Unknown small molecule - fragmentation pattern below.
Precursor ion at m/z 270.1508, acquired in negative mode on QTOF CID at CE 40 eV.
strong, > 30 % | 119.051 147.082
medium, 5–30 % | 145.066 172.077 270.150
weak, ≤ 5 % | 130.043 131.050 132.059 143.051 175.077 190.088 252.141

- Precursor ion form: [M-H]-
- what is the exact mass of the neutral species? 271.1572
- Elemental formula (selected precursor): C17H20NO2-
- Dominant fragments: 172.077 C11H10NO-, 147.082 C10H11O-, 145.066 C10H9O-, 119.051 C8H7O-
- What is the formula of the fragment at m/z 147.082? C10H11O-
- Precursor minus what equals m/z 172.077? C6H10O
- Which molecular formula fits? C17H21NO2
- What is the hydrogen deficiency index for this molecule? 8
- What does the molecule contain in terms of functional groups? amide; phenol; benzene ring
- 2D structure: C1CCCc2cc(C(=O)NCC3C4CCC43)c(O)cc21
